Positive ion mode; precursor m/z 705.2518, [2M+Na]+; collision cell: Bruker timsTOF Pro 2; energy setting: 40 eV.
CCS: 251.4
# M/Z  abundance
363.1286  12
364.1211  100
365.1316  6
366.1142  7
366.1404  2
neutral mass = 341.1310
formula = C17H19N5OS
precursor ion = C34H38N10NaO2S2+
fragments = 364.1211 C17H19N5NaOS+
